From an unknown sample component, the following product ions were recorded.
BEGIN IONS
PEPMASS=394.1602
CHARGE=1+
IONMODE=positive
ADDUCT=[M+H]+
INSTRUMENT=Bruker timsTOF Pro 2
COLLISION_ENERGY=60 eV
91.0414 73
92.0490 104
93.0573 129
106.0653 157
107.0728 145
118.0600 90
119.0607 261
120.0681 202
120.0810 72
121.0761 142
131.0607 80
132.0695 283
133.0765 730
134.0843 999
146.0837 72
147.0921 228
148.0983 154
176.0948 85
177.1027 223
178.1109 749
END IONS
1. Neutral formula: C17H18F3N7O
2. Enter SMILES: C1CN(c2cc(CNc3cc(C)nc4nc(C(F)(F)F)nn34)ccn2)CCO1
